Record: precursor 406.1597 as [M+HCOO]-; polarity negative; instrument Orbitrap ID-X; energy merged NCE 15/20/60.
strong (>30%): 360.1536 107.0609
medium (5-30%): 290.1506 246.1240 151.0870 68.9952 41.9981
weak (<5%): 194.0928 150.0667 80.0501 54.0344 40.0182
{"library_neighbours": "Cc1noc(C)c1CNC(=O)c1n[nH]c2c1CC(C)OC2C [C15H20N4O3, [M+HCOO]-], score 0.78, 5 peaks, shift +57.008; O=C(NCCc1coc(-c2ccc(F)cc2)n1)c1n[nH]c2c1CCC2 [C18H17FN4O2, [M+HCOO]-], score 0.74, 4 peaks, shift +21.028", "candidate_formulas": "C16H22F3N3O3 (+0.5 ppm), C20H25FNO2P (+2.2 ppm), C19H21F2N3O2 (+3.6 ppm); 35 CHNOPSFCl formulas within 5 ppm", "formula": "C16H22F3N3O3", "groups": "amide; alcohol; pyrazole; trifluoromethyl", "smiles": "CC1Cc2c(C(=O)NC3CCC(O)(C(F)(F)F)CC3)n[nH]c2C(C)O1"}
